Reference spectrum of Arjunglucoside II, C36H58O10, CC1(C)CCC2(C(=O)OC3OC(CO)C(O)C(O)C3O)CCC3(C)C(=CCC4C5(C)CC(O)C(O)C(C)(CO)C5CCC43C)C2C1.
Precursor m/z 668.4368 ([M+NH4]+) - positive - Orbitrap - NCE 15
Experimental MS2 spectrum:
125.096 18 C8H13O+
180.087 14
205.159 78 C14H21O+
407.331 33 C29H43O+
435.326 24 C30H43O2+
453.337 100 C30H45O3+
471.348 18 C30H47O4+
489.356 24 C30H49O5+
